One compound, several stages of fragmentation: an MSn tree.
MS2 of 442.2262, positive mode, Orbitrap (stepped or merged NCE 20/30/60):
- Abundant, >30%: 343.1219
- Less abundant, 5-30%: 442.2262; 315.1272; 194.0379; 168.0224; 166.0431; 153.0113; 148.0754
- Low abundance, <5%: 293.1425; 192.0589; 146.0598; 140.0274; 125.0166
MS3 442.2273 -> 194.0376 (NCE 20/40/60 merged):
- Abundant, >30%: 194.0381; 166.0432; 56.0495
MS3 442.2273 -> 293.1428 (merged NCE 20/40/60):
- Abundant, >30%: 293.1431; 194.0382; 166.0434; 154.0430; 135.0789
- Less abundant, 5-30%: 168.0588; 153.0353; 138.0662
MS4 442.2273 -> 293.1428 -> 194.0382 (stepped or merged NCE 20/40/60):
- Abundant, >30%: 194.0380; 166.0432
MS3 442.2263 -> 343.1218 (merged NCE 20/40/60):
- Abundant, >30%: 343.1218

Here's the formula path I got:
C23H32N5O2S+ -(C15H24N2O)-> C8H8N3OS+
C23H32N5O2S+ -(C9H11NO)-> C14H21N4OS+ -(C6H13N)-> C8H8N3OS+
C23H32N5O2S+ -(C6H13N)-> C17H19N4O2S+
1. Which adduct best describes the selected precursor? [M+H]+
2. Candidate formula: C23H31N5O2S
3. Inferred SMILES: COc1ccccc1N1CCN(c2cc(SCC(=O)NC3CCCCC3)ncn2)CC1
4. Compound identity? N-CYCLOHEXYL-2-({6-[4-(2-METHOXYPHENYL)PIPERAZIN-1-YL]PYRIMIDIN-4-YL}SULFANYL)ACETAMIDE
